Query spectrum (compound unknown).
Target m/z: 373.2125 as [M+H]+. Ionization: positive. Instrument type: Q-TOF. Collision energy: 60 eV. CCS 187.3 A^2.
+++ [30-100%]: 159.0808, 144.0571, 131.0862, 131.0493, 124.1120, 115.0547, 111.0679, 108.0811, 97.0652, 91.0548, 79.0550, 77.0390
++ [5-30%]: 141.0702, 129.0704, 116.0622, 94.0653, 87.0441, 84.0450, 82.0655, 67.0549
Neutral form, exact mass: 372.2049
Note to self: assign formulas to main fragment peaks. 159.0808 C11H11O+; 97.0652 C6H9O+; 91.0548 C7H7+
List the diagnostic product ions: 77.0390 = phenyl
Composition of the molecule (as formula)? C21H28N2O4
How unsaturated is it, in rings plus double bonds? 9
Annotation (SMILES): C(Cc1c(C)oc2ccccc12)NC(=O)N1CC(C)OC2(CCOCC2)C1
